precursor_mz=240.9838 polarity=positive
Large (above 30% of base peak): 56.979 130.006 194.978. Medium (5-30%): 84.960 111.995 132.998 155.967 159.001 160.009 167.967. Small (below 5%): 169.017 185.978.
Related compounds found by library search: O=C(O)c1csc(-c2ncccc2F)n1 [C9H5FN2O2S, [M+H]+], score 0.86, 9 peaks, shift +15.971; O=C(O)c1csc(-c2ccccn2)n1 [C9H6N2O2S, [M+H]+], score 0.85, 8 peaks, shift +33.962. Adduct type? [M+H]+. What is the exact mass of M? 239.9760. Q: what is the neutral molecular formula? C9H5ClN2O2S. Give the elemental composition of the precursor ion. C9H6ClN2O2S+. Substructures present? carboxylic acid, pyridine, thiazole, aryl chloride. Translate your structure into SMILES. O=C(O)c1csc(-c2ncccc2Cl)n1. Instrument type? Orbitrap ID-X. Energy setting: NCE 60%.
